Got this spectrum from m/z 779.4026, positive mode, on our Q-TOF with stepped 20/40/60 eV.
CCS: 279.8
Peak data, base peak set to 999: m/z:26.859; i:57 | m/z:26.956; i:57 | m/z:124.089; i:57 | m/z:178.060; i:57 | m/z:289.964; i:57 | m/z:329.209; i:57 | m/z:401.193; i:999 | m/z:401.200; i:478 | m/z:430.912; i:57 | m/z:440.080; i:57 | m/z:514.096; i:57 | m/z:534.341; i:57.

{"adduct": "[2M+Na]+", "neutral_mass": "378.2056", "formula": "C22H26N4O2", "smiles": "CN1C(=O)CC(C(=O)N2CCC(N(C)c3ccccc3)C2)C1c1cccnc1"}
